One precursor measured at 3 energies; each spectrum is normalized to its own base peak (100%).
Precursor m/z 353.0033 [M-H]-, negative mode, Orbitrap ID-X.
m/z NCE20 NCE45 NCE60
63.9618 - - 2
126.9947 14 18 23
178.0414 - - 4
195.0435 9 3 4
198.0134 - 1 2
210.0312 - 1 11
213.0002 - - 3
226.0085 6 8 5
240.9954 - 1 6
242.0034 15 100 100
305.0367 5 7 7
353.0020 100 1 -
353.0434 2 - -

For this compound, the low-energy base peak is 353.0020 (C19H10ClO3S-) and the high-energy base peak is 242.0034 (C13H6O3S-).
fragments	242.0034 C13H6O3S-
formula	C19H11ClO3S
name	2-[(4-chlorophenyl)sulfinyl]-3-hydroxy-1H-phenalen-1-one
smiles	O=C1C([S+]([O-])c2ccc(Cl)cc2)=C(O)c2cccc3cccc1c23
